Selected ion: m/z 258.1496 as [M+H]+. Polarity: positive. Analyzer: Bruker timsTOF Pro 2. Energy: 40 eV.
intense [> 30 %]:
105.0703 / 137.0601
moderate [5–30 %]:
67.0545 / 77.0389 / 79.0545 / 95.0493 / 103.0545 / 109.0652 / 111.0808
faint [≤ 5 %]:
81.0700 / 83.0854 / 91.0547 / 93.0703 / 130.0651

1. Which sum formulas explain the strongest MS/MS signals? 137.0601 C8H9O2+; 111.0808 C7H11O+; 109.0652 C7H9O+; 105.0703 C8H9+; 103.0545 C8H7+; 95.0493 C6H7O+; 79.0545 C6H7+; 77.0389 C6H5+
2. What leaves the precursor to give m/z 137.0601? C8H11N
3. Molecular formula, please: C16H19NO2
4. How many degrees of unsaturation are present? 8
5. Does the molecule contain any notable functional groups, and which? amide, benzene ring, furan
6. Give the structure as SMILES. Cc1oc(C)c(C(=O)NCCc2ccccc2)c1C
